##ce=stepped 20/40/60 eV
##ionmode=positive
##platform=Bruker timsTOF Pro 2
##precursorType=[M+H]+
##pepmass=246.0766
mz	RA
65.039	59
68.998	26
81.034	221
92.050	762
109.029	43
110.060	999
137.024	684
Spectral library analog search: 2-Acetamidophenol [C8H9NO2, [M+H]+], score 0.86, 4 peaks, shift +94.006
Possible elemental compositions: C6H17ClN3O3P (-1.2 ppm), C7H17Cl2N3O2 (-1.9 ppm), C13H11NO4 (+2.1 ppm), C14H7N5 (-3.4 ppm), C14H12FNS (+7.7 ppm); 16 CHNOPSFCl formulas within 10 ppm
Formula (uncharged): C13H11NO4
Fragment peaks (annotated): 137.024 C7H5O3+; 110.060 C6H8NO+; 109.029 C6H5O2+; 92.050 C6H6N+; 81.034 C5H5O+; 65.039 C5H5+
Ring/double-bond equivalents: 9
Predicted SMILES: O=C(OCc1ccccn1)c1ccc(O)cc1O
